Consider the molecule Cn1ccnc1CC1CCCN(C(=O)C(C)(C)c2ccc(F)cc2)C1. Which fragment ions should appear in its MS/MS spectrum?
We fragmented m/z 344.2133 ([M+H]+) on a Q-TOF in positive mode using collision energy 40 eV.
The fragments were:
109.045[26] = C7H6F+;
121.077[2] = C7H9N2+;
136.100[3] = C8H12N2+;
137.077[100] = C9H10F+;
163.123[5] = C10H15N2+;
180.150[61];
344.214[40] = C20H27FN3O+
